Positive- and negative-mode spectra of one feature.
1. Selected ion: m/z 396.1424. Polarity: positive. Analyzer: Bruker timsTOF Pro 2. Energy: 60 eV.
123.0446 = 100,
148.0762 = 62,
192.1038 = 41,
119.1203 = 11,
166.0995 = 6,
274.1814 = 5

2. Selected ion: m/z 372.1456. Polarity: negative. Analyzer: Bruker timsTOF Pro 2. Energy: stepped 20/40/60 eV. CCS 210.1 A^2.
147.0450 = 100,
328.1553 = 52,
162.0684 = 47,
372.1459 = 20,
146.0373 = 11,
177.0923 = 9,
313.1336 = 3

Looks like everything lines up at 373.1532 from 396.1424 as [M+Na]+; 373.1529 from 372.1456 as [M-H]- neutral.
formula: C20H23NO6
fragments: from the [M-H]- precursor, 328.1553 C19H22NO4-, 177.0923 C11H13O2-, 162.0684 C10H10O2-, 147.0450 C9H7O2-, 146.0373 C9H6O2-
name: 2-[2-(2,5-dimethylfuran-3-carbonyl)-6,7-dimethoxy-1,2,3,4-tetrahydroisoquinolin-1-yl]acetic acid
smiles: COc1cc2c(cc1OC)C(CC(=O)O)N(C(=O)c1cc(C)oc1C)CC2
